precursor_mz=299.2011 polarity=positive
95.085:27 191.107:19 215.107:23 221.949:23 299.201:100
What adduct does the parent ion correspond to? [M+H-2H2O]+
Neutral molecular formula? C20H30O4
Can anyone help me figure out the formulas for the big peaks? 215.107 C14H15O2+; 191.107 C12H15O2+; 95.085 C7H11+
Resolved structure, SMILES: CC1(C(=O)O)CCCC2(C)C3=CCC4CC3(CCC12)CC4(O)CO
Which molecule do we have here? ent-16beta,17-Dihydroxy-9(11)-kauren-19-oic acid
Typical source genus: Ceriops
Instrument: Orbitrap ID-X
Energy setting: NCE 20%
